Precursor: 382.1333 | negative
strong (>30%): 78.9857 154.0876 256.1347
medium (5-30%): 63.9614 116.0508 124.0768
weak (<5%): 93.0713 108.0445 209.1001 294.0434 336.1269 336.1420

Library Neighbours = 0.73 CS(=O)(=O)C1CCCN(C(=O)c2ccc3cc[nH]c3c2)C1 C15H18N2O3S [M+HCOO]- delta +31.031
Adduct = [M+HCOO]-
Candidate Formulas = C7H19ClF3N9O (-0.7 ppm), C17H23NO4S (+0.9 ppm), C13H22F2N3O3P (-4.7 ppm), C9H22ClF2N5O4 (+6.7 ppm); 49 CHNOPSFCl formulas within 10 ppm
Formula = C17H23NO4S
Precursor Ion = C18H24NO6S-
Fragments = 336.1269 C17H22NO4S-, 256.1347 C16H18NO2-, 154.0876 C8H12NO2-, 124.0768 C7H10NO-, 116.0508 C8H6N-, 108.0445 C6H6NO-, 78.9857 CH3O2S-, 63.9614 O2S-
Groups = amide; sulfone; benzene ring
Smiles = CS(=O)(=O)Cc1ccccc1CNC(=O)C1CC12CCOCC2
Instrument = Bruker timsTOF Pro 2
Collision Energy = 40 eV
Ccs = 186.8
